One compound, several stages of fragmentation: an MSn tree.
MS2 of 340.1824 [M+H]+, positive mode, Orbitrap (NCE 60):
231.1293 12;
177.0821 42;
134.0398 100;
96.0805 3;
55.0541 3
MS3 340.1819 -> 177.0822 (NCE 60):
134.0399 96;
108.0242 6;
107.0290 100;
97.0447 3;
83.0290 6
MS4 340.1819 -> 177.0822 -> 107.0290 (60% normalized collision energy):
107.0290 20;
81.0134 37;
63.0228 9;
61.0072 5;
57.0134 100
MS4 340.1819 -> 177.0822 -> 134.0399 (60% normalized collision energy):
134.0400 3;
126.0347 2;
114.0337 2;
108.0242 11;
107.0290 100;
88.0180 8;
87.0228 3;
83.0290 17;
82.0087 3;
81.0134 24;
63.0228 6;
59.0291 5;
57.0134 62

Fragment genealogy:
C20H23FN3O+ -(C10H13NO)-> C10H10FN2+ -(C3H6N2)-> C7H4F+
C20H23FN3O+ -(C10H13NO)-> C10H10FN2+ -(C2H5N)-> C8H5FN+
From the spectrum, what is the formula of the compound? C20H22FN3O
Propose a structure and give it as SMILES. c1(C#N)ccc(CN2CCCC(COc3ccnc(C)c3)C2)c(F)c1
